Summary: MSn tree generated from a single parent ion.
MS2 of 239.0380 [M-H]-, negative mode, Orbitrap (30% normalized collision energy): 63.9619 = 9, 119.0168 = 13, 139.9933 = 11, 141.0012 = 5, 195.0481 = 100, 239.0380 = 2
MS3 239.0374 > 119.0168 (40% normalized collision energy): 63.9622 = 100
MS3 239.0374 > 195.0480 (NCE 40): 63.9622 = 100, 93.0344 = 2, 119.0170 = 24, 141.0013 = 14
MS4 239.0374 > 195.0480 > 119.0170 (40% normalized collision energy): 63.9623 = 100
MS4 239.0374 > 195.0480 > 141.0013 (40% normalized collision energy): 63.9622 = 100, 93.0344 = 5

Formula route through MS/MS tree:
C11H11O4S- -(C7H4O2)-> C4H7O2S-
C11H11O4S- -(CO2)-> C10H11O2S- -(C6H4)-> C4H7O2S-
C11H11O4S- -(CO2)-> C10H11O2S- -(C4H6)-> C6H5O2S-
Formula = C11H12O4S
Smiles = O=C(O)c1ccc(S(=O)(=O)C2CCC2)cc1
